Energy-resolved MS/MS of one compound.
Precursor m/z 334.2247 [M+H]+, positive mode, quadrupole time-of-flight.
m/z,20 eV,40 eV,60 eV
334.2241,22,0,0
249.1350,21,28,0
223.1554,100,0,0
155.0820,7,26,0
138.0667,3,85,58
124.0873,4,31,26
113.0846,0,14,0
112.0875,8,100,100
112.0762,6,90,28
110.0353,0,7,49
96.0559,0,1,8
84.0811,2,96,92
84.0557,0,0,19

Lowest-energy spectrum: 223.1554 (C11H19N4O+) on top. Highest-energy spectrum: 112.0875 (C5H10N3+) on top.
{"fragments": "249.1350 C12H17N4O2+, 223.1554 C11H19N4O+, 155.0820 C7H11N2O2+, 138.0667 C6H8N3O+, 124.0873 C6H10N3+, 112.0875 C5H10N3+, 112.0762 C6H10NO+, 110.0353 C4H4N3O+", "formula": "C17H27N5O2", "smiles": "CCc1cc(NC(=O)C2CCCN(C(=O)NC3CCCC3)C2)[nH]n1", "name": "N1-cyclopentyl-N3-(3-ethyl-1H-pyrazol-5-yl)piperidine-1,3-dicarboxamide"}
